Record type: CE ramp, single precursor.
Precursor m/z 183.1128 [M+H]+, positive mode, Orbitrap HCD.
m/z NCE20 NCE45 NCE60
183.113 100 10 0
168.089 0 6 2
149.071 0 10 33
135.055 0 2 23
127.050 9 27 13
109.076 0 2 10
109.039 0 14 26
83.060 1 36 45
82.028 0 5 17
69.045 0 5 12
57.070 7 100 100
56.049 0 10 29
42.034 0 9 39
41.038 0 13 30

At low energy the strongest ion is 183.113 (C9H15N2O2+), but at high energy 57.070 (C4H9+) outgrows it.
Fragment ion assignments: 149.071 C8H9N2O+; 135.055 C7H7N2O+; 127.050 C5H7N2O2+; 109.076 C6H9N2+; 109.039 C5H5N2O+; 83.060 C4H7N2+; 69.045 C3H5N2+; 57.070 C4H9+. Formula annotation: C9H14N2O2. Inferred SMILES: Cn1cc(C(=O)O)c(C(C)(C)C)n1.
